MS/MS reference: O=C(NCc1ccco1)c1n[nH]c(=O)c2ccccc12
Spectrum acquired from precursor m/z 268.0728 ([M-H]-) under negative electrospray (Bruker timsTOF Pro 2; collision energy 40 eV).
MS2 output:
145.041,"999" C8H5N2O-|117.047,"146" C7H5N2-|102.037,"88"|68.013,"20"
CCS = 163.7
